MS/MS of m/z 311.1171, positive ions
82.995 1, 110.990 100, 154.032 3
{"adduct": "[M+H]+", "candidate_formulas": "C13H18N4O3S (-0.4 ppm), C11H12F2N8O (-1.3 ppm), C14H11FN8 (+2.4 ppm), C8H13F3N8O2 (-4.9 ppm); 21 CHNOPSFCl formulas within 5 ppm", "formula": "C13H18N4O3S", "smiles": "NC(=O)NC(=O)CCN1CCN(C(=O)c2ccsc2)CC1", "name": "{3-[4-(thiophene-3-carbonyl)piperazin-1-yl]propanoyl}urea", "instrument": "Orbitrap ID-X", "collision_energy": "NCE 60"}
